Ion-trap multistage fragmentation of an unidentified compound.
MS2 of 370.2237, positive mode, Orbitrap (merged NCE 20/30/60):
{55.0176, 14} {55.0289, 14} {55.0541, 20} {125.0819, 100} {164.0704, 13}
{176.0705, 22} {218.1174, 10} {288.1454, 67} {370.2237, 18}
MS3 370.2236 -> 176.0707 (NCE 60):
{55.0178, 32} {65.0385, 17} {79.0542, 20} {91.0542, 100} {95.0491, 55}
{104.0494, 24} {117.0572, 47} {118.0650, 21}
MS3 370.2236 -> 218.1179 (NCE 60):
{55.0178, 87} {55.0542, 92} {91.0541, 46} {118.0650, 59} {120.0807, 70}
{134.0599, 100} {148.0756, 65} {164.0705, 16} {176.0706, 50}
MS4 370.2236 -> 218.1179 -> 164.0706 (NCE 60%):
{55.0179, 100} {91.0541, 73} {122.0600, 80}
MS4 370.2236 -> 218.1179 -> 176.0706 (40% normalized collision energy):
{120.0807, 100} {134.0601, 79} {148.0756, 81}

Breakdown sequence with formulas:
C20H28N5O2+ -(C10H18N4)-> C10H10NO2+
C20H28N5O2+ -(C7H12N4)-> C13H16NO2+ -(C4H6)-> C9H10NO2+
C20H28N5O2+ -(C7H12N4)-> C13H16NO2+ -(C3H6)-> C10H10NO2+
Adduct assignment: [M+H]+. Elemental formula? C20H27N5O2. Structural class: Quinolines and derivatives / Quinolones and derivatives. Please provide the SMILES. O=C1CCc2cc(OCCCCc3nnnn3C3CCCCC3)ccc2N1. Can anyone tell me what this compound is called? cilostazol.
